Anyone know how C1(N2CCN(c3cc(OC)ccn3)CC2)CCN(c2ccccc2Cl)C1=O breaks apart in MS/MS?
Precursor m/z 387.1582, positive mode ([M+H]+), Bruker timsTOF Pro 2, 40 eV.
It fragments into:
108.045 : 3 C6H6NO+
140.026 : 8 C7H7ClN+
151.087 : 100 C8H11N2O+
177.103 : 20 C10H13N2O+
237.080 : 3 C12H14ClN2O+
CCS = 189.1
